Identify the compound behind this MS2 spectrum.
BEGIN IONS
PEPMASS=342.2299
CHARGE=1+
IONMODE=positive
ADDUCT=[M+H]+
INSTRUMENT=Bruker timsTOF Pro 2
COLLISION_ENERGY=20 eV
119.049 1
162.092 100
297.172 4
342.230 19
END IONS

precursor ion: C19H28N5O+
neutral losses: C2H7N (dimethylamine or ethylamine) to 297.172
formula: C19H27N5O
rdbe: 9
smiles: CCc1nc(C2CCN(C(=O)c3ccccc3CN(C)C)CC2)n[nH]1
